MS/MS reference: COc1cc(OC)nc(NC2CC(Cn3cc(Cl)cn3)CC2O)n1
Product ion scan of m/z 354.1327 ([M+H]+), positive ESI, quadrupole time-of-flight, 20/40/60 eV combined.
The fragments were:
BIG PEAKS (> 30 %)	354.1341 [C15H21ClN5O3+], 234.1246 [C12H16N3O2+]
MID-SIZE PEAKS (5–30 %)	336.1233 [C15H19ClN5O2+], 156.0777 [C6H10N3O2+], 79.0554 [C6H7+], 100.0403, 77.0400 [C6H5+], 139.0510 [C6H7N2O2+]
SMALL PEAKS (≤ 5 %)	168.0779, 252.1352 [C12H18N3O3+], 103.0067 [C3H4ClN2+], 219.1010, 204.0779, 135.0925 [C8H11N2+], 181.0535 [C9H10ClN2+], 140.0500, 218.0933, 124.0511 [C5H6N3O+], 141.0546, 206.0930 [C10H12N3O2+]
CCS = 180.4
